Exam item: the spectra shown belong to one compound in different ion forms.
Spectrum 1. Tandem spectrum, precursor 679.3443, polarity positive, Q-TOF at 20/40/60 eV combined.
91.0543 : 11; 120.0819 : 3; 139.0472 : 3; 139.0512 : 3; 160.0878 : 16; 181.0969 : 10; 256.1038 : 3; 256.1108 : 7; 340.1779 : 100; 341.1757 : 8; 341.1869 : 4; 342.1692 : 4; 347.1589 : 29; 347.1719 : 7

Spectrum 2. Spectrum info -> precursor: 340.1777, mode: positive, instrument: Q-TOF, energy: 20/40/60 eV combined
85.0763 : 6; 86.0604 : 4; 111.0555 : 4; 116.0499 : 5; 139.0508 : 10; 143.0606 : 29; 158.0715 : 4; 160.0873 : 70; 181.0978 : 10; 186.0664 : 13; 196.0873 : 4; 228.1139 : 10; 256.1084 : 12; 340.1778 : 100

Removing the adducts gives 339.1685 from 679.3443 as [2M+H]+, 339.1704 from 340.1777 as [M+H]+.
Molecular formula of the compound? C18H21N5O2. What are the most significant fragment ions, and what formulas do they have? from the [2M+H]+ precursor, 340.1779 C18H22N5O2+, 181.0969 C9H13N2O2+, 160.0878 C9H10N3+, 139.0512 C6H7N2O2+. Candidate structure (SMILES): CCCc1noc(CCCC(=O)Nc2cccc(-c3ncc[nH]3)c2)n1.
